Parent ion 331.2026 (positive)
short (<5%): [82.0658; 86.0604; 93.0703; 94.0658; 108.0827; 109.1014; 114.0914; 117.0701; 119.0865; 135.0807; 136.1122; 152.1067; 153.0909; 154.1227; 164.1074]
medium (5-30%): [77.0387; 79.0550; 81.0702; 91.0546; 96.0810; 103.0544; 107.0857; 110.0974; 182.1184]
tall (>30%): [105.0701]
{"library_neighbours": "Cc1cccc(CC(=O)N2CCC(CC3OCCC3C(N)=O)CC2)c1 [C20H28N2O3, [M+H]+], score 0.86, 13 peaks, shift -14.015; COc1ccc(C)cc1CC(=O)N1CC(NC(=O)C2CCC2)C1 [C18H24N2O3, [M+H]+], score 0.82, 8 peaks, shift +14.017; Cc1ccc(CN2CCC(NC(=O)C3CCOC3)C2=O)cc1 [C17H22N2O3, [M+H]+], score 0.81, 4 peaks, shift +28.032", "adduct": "[M+H]+", "candidate_formulas": "C9H27FN8O2S (-2.6 ppm), C10H28FN6O3P (+2.6 ppm), C19H26N2O3 (+3.0 ppm), C13H28F2N2O5 (-4.0 ppm), C14H24F2N6O (-8.0 ppm); 25 CHNOPSFCl formulas within 10 ppm", "formula": "C19H26N2O3", "fragments": "105.0701 C8H9+, 103.0544 C8H7+, 91.0546 C7H7+, 79.0550 C6H7+, 77.0387 C6H5+", "rdbe": "8", "smiles": "Cc1ccc(CC(=O)N2CCC(C3OCCC3C(N)=O)CC2)cc1", "instrument": "Bruker timsTOF Pro 2", "collision_energy": "60 eV", "ccs": "181.9"}
